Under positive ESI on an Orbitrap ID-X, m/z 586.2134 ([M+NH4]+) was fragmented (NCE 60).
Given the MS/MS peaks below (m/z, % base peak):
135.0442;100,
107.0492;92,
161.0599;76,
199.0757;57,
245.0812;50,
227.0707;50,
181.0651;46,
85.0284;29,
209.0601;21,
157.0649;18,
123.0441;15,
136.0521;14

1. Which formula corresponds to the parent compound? C26H32O14
2. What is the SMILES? OCC1OC(Oc2cc(O)cc(C=Cc3ccc(OC4OC(CO)C(O)C(O)C4O)cc3O)c2)C(O)C(O)C1O
3. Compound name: Mulberroside A
